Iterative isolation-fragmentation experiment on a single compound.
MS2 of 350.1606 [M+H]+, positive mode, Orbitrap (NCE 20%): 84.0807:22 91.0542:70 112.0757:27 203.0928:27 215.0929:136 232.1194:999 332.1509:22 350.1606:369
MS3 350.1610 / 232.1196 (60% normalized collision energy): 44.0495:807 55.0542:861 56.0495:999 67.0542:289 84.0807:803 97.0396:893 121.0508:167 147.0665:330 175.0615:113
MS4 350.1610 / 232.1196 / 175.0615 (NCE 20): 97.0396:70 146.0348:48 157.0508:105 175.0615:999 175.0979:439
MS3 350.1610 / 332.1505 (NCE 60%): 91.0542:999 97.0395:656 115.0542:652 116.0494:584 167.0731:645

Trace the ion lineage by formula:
C19H20N5O2+, minus C8H6O gives C11H14N5O+, minus C3H7N gives C8H7N4O+
C19H20N5O2+, minus H2O gives C19H18N5O+
FORMULA: C19H19N5O2
SMILES: O=C(Cc1ccccc1)N1CCCC(c2nc(-c3cnccn3)no2)C1
